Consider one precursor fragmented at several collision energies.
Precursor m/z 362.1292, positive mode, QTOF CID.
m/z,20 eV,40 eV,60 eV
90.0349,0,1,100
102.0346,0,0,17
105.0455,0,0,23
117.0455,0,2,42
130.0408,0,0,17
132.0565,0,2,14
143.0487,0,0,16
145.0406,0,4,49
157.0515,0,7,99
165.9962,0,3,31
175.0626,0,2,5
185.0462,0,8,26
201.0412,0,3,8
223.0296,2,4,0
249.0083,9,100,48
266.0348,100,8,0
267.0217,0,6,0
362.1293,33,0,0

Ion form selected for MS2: [M+H]+. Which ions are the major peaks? 266.0348 C9H8N5O3S+, 249.0083 C9H5N4O3S+, 185.0462 C9H5N4O+, 157.0515 C8H5N4+. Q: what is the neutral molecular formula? C16H19N5O3S. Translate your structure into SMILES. n12nc(C(=O)NC3CCCCCC3)nc1NS(=O)(=O)c1ccccc1-2.
